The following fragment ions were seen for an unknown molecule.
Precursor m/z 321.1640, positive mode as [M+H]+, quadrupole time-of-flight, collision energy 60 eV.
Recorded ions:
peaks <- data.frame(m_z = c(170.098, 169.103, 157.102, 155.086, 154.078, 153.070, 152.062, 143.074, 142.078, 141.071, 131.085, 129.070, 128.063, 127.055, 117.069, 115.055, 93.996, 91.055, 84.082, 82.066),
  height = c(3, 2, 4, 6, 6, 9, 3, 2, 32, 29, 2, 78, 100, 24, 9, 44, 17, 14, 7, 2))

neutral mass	320.1558
precursor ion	C17H25N2O2S+
fragments	142.078 C11H10+, 141.071 C11H9+, 129.070 C10H9+, 128.063 C10H8+, 115.055 C9H7+
diagnostic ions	91.055 = benzyl/tropylium
formula	C17H24N2O2S
rdbe	7
groups	sulfonamide, benzene ring, pyrrolidine
smiles	CN(C1CCC1)S(=O)(=O)N1CCC2(CCc3ccccc32)C1
name	N-cyclobutyl-N-methyl-2,3-dihydrospiro[indene-1,3'-pyrrolidine]-1'-sulfonamide
